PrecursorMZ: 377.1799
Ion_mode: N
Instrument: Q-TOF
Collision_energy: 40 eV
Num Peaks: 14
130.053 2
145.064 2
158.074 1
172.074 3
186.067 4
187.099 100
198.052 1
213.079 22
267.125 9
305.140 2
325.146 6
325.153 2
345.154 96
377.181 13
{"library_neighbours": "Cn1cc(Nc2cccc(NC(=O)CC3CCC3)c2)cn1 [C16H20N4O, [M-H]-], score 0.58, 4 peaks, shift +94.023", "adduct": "[M-H]-", "candidate_formulas": "C19H24F2N4O2 (+1.2 ppm), C21H30O4S (+1.8 ppm), C19H33ClFO2P (-5.0 ppm), C25H22N4 (+7.2 ppm), C16H28ClFN4O3 (+10.0 ppm); 71 CHNOPSFCl formulas within 10 ppm", "formula": "C19H24F2N4O2", "smiles": "COC1(C(=O)Nc2cccc(Nc3cnn(C)c3)c2)CCC(C(F)F)CC1"}
